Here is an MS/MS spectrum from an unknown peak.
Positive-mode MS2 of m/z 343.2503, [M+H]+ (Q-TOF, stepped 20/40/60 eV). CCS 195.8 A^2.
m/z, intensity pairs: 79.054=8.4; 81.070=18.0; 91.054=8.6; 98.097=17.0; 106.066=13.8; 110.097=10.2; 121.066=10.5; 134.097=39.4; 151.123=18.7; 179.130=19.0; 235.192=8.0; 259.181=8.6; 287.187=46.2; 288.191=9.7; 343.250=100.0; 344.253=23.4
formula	C20H30N4O
smiles	n1nc(CNC2CCCCC2Oc2cccc(C)c2)cn1C(C)(C)C
